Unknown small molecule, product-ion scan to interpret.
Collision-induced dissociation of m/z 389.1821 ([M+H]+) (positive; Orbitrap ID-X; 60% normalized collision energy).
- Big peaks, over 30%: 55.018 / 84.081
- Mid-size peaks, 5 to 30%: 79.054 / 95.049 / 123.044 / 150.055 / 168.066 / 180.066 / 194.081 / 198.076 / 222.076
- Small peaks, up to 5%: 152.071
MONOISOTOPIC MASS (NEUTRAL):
388.1747
How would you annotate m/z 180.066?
C9H10NO3+
What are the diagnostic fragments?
84.081 = tetrahydropyridinium (piperidine type)
Best-fit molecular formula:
C19H24N4O5
In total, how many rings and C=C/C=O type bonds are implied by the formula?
10
Which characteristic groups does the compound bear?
amide; imide; piperidine
SMILES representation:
Cc1noc(C2CCCCN2C(=O)CCN2C(=O)C3C4CCC(O4)C3C2=O)n1
